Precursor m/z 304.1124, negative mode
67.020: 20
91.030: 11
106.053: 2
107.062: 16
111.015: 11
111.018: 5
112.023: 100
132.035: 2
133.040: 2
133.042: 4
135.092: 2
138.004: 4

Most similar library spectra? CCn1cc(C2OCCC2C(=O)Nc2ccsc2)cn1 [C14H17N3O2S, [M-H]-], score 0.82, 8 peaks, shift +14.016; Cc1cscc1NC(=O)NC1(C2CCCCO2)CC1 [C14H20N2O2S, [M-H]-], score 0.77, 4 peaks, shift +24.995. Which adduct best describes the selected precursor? [M-H]-. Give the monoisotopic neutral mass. 305.1198. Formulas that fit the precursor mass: C15H19N3O2S (-0.4 ppm), C12H23ClF3NS (+1.6 ppm), C10H22F3N3S2 (-3.4 ppm); 39 CHNOPSFCl formulas within 10 ppm. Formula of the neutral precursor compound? C15H19N3O2S. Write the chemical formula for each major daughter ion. 112.023 C5H6NS-, 111.015 C5H5NS-, 107.062 C6H7N2-, 91.030 C5H3N2-, 67.020 C4H3O-. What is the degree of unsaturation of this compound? 8. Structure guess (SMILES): CCn1cc(C2OCCC2C(=O)Nc2cscc2C)cn1. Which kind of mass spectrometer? Bruker timsTOF Pro 2. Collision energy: 60 eV. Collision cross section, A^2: 175.1.
